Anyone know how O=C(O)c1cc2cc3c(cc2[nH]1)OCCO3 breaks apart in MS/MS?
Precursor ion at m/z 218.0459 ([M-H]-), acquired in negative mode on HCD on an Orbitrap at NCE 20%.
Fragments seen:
144.045 [6%]  146.025 [33%]  174.056 [100%]  218.046 [21%]
